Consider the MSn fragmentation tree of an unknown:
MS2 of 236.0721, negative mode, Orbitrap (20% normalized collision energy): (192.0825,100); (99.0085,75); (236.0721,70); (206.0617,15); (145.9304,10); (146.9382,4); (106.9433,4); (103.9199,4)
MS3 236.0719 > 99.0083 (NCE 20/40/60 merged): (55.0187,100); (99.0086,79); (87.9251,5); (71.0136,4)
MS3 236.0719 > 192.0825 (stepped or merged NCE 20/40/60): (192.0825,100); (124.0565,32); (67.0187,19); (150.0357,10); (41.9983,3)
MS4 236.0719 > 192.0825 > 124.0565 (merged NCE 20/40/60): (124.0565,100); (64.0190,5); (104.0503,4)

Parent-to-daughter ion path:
C12H11FNO3- -(C8H8FN)-> C4H3O3-
C12H11FNO3- -(CO2)-> C11H11FNO- -(C4H4O)-> C7H7FN-
How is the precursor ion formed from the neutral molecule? [M-H]-. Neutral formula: C12H12FNO3. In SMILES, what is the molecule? Cc1cc(N2CC(C(=O)O)CC2=O)ccc1F.
